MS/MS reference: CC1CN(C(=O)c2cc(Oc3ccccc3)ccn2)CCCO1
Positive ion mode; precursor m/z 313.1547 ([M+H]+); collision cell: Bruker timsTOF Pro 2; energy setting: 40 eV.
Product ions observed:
{"peak_mz": [170.0609,115.0548,227.0820,98.0970,198.0556,313.1554,255.1135,197.0713,188.0719,142.0656,228.1027],
 "abundance": [100,10,8,6,6,5,4,3,2,2,2],
 "label": ["C11H8NO+","","C13H11N2O2+","C6H12N+","C12H8NO2+","C18H21N2O3+","C15H15N2O2+","C12H9N2O+","C11H10NO2+","C10H8N+",""]}
CCS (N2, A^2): 174.4
